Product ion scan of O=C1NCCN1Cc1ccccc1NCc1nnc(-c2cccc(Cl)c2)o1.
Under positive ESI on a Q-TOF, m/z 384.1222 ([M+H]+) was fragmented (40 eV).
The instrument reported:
minor [<5%]: 106.066 [C7H8N+]; 117.058 [C8H7N+]; 137.016; 193.017 [C9H6ClN2O+]
moderate [5-30%]: 91.055 [C7H7+]; 99.056 [C4H7N2O+]; 120.082 [C8H10N+]; 138.996; 181.017 [C8H6ClN2O+]; 204.114; 298.075 [C16H13ClN3O+]
major [>30%]: 118.066 [C8H8N+]
Collision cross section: 192.5
